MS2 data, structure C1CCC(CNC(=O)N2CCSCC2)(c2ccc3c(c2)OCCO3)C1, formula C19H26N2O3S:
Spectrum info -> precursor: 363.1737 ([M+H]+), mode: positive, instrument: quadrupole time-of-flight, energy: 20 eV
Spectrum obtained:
- +++ [>30%]: 104.054 [C4H10NS+]
- ++ [5-30%]: 147.059 [C5H11N2OS+]	149.060 [C9H9O2+]	217.123 [C14H17O2+]	260.129 [C15H18NO3+]	363.174 [C19H27N2O3S+]
- + [<5%]: 130.033 [C5H8NOS+]
CCS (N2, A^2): 184.2
